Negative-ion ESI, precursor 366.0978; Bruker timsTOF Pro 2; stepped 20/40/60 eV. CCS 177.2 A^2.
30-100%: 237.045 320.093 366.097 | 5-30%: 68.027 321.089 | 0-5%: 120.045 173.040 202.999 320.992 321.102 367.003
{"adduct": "[M+HCOO]-", "formula": "C14H16ClN5O2", "fragments": "320.093 C14H15ClN5O2-, 237.045 C11H10ClN2O2-, 68.027 C2H2N3-", "smiles": "O=C(c1ccc(Cl)cn1)N1CCCC(O)(Cn2ccnn2)C1", "name": "1-(5-chloropyridine-2-carbonyl)-3-[(1H-1,2,3-triazol-1-yl)methyl]piperidin-3-ol"}
